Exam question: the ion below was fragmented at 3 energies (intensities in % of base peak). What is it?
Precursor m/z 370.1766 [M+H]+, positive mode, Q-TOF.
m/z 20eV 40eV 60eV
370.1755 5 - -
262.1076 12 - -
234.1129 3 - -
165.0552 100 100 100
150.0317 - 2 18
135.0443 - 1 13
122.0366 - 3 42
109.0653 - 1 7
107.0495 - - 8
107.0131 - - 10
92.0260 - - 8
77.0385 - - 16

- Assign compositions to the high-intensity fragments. 262.1076 C14H16NO4+; 165.0552 C9H9O3+; 135.0443 C8H7O2+; 107.0131 C6H3O2+; 77.0385 C6H5+
- What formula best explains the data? C20H23N3O4
- SMILES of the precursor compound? COc1ccc(C(=O)N2CCCC2C(=O)NCc2cccnc2)c(OC)c1
